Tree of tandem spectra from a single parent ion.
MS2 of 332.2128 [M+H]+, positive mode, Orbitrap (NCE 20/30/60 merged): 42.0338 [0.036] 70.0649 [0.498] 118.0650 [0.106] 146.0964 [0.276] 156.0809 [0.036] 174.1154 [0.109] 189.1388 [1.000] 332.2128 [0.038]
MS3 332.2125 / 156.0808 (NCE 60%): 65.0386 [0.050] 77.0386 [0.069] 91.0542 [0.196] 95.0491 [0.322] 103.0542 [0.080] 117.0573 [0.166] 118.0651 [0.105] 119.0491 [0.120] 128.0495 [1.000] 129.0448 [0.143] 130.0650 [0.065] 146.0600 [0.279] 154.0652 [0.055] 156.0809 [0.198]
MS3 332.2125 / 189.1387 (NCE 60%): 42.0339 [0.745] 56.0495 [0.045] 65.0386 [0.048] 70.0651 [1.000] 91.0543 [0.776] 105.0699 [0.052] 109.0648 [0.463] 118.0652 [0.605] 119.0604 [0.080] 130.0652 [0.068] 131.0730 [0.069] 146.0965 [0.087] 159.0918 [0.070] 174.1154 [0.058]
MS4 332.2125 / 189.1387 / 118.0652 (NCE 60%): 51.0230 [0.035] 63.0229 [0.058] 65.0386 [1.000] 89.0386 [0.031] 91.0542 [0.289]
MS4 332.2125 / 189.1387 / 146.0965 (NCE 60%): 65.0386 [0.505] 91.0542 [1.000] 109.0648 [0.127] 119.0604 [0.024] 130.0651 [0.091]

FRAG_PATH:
C22H26N3+, minus C11H16N2 gives C11H10N+
C22H26N3+, minus C10H9N gives C12H17N2+, minus C4H9N gives C8H8N+
C22H26N3+, minus C10H9N gives C12H17N2+, minus C2H5N gives C10H12N+
Formula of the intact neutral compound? C22H25N3
Based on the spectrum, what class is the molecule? Diazinanes / Piperazines
State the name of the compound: Centhaquine
Which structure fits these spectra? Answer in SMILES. Cc1cccc(N2CCN(CCc3ccc4ccccc4n3)CC2)c1
